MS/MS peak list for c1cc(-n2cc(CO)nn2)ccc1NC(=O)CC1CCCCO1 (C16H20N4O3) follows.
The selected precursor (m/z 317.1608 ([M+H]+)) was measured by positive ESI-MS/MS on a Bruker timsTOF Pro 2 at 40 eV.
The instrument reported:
major, >30%: 145.0762 143.0607 [C9H7N2+] 85.0652 [C5H9O+]
moderate, 5-30%: 128.0498 [C9H6N+] 118.0653 [C8H8N+] 116.0498 [C8H6N+] 171.0548 67.0547 [C5H7+]
minor, <5%: 81.0702 [C6H9+] 187.0867 79.0551 [C6H7+] 85.0286 [C4H5O2+]
